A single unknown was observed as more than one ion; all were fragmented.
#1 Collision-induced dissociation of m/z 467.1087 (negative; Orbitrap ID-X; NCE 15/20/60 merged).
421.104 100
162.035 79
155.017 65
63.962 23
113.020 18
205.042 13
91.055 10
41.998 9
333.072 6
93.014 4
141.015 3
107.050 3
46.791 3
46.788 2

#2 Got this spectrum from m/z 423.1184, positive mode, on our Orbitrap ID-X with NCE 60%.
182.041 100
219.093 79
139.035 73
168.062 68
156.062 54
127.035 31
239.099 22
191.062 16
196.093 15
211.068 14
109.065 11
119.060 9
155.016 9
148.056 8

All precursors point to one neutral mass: 422.1105 from 467.1087 as [M+HCOO]-, 422.1111 from 423.1184 as [M+H]+.
Q: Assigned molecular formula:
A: C20H20F2N2O4S
Q: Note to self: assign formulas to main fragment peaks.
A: from the [M+H]+ precursor, 219.093 C12H12FN2O+; 182.041 C9H6F2NO+; 168.062 C9H8F2N+; 156.062 C8H8F2N+; 139.035 C8H5F2+
Q: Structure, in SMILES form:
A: Cc1ccc(S(=O)(=O)CCCN2C(=O)NC(C)(c3ccc(F)cc3F)C2=O)cc1
